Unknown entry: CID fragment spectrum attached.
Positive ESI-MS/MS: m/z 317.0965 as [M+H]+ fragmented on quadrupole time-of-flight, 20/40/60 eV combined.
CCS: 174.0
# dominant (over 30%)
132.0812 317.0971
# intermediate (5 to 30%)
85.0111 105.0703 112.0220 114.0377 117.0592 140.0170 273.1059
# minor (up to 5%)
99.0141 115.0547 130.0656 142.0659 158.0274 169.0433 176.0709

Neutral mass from [M+H]+: 317.0965 - 1.0073 = 316.0892 Da.
Filtering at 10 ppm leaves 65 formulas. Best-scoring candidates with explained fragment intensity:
C13H17FN2O4S -0.3 ppm, 92%
C9H16N8OS2 +1.2 ppm, 79%
C16H16N2O3S +3.4 ppm, 94%
Given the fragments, C16H16N2O3S is the most plausible formula (+3.4 ppm; RDBE 10).
Peak-by-peak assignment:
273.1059 C15H17N2OS+, loss of carbon dioxide (CO2)
169.0433 C7H9N2OS+, loss of C9H8O2
140.0170 C6H6NOS+, loss of C10H11NO2
132.0812 C9H10N+, loss of C7H7NO3S
114.0377 C5H8NS+, loss of C11H9NO3
112.0220 C5H6NS+, loss of C11H11NO3
105.0703 C8H9+, loss of C8H8N2O3S
Identified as 2-(4-ethyl-1,3-thiazole-5-carbonyl)-1,2,3,4-tetrahydroisoquinoline-1-carboxylic acid (C16H16N2O3S); SMILES: CCc1ncsc1C(=O)N1CCc2ccccc2C1C(=O)O
